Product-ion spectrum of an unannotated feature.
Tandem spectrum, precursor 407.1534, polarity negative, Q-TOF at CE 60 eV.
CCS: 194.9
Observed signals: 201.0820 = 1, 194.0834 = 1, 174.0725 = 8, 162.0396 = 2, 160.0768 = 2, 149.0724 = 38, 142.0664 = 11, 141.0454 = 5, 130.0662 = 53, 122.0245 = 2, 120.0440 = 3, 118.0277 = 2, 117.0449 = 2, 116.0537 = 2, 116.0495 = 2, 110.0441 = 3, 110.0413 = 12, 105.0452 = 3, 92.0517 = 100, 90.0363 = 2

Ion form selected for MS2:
[M-H]-
Formula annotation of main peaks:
149.0724 C8H9N2O-, 141.0454 C9H5N2-, 105.0452 C6H5N2-
What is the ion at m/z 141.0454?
C9H5N2-
Fragment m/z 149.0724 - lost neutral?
C14H11FN2O2
Proposed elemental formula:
C22H21FN4O3
Count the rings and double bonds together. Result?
14
Title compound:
2-{[(2S,3S)-2-[1-(2-fluorophenyl)-1H-pyrazol-4-yl]oxolan-3-yl]formamido}-N-phenylacetamide
Putative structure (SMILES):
O=C(CNC(=O)C1CCOC1c1cnn(-c2ccccc2F)c1)Nc1ccccc1
